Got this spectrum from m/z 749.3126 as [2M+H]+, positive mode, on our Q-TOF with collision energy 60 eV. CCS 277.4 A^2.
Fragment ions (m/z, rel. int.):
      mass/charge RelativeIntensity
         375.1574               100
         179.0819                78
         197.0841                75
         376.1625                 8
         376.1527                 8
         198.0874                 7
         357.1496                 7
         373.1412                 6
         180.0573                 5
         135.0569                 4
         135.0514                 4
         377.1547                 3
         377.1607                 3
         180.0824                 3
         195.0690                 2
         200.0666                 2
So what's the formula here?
C19H23ClN4O2
Major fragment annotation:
197.0841 C10H14ClN2+, 180.0573 C10H11ClN+, 179.0819 C9H11N2O2+
How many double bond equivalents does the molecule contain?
10
Inferred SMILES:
Clc1ccc(C2CCN(C(=O)c3n[nH]c4c3CC(C)OC4C)CC2)nc1
